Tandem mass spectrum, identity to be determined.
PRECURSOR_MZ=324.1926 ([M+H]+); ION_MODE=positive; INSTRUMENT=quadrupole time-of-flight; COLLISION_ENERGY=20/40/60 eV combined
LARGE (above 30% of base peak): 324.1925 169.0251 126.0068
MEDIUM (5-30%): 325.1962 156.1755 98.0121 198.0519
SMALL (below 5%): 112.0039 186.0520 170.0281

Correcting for [M+H]+, the parent compound comes out at 324.1926 - 1.0073 = 323.1853 Da.
Note: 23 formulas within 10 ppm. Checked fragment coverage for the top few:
C16H25N3O4 +2.5 ppm, 85%
C14H27F2N3OS +3.2 ppm, 78%
C11H26ClN7O2 +5.2 ppm, 85%
C10H26N7O3P +5.7 ppm, 82%
C17H26FN3S +6.7 ppm, 49%
Rather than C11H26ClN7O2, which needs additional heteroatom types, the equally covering C16H25N3O4 is selected (+2.5 ppm, RDBE 6).
Peak-by-peak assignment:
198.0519 C7H8N3O4+, loss of C9H18
186.0520 C6H8N3O4+, loss of C10H18
169.0251 C6H5N2O4+, loss of C10H21N
156.1755 C10H22N+, loss of C6H4N2O4
126.0068 C4H2N2O3+, loss of C12H24NO
112.0039 C4H2NO3+, loss of C12H24N2O
98.0121 C3H2N2O2+, loss of C13H24NO2
Pretty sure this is 5-methoxy-6-(3,3,5,5-tetramethylazepane-1-carbonyl)-1,2,3,4-tetrahydropyrimidine-2,4-dione, C16H25N3O4, SMILES COc1c(C(=O)N2CCC(C)(C)CC(C)(C)C2)[nH]c(=O)[nH]c1=O.
